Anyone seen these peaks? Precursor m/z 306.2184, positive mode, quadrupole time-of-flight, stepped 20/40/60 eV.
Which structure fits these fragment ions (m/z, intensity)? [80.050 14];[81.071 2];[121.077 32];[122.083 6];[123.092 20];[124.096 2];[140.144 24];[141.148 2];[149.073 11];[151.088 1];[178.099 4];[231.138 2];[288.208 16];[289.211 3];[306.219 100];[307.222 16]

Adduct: [M+H]+
Neutral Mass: 305.2103
Precursor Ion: C17H28N3O2+
Formula: C17H27N3O2
Groups: amide; alcohol; pyrrolidine
Smiles: Cc1nc(C)c(C(=O)N2CCCC2(CO)CC(C)C)nc1C
